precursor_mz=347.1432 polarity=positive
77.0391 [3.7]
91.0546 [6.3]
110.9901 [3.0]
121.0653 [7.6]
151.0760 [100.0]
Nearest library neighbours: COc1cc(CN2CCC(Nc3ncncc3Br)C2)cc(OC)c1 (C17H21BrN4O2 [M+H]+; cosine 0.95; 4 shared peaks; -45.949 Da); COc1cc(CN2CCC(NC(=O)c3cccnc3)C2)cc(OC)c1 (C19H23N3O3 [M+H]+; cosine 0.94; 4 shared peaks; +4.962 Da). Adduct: [M+H]+. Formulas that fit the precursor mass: C12H21F3N2O6 (+2.2 ppm), C18H22N2O3S (+2.3 ppm), C13H26ClF2N2O2P (-8.5 ppm); 78 CHNOPSFCl formulas within 10 ppm. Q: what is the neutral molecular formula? C18H22N2O3S. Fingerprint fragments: 91.0546 = benzyl/tropylium, 77.0391 = phenyl. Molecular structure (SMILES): COc1cc(CN2CCC(NC(=O)c3cccs3)C2)cc(OC)c1. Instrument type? Bruker timsTOF Pro 2. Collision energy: 40 eV. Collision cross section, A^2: 184.9.
